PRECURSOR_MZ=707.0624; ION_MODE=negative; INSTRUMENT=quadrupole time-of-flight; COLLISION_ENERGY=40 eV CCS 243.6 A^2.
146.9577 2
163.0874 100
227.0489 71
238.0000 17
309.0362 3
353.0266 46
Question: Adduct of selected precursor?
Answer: [2M-H]-
Question: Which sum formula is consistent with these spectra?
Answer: C14H14N2O5S2
Question: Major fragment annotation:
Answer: 238.0000 C10H8NO2S2-, 227.0489 C9H11N2O3S-, 163.0874 C9H11N2O-
Question: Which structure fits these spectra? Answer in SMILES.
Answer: NC(=O)CCN(c1ccccc1)S(=O)(=O)c1cc(C(=O)O)cs1
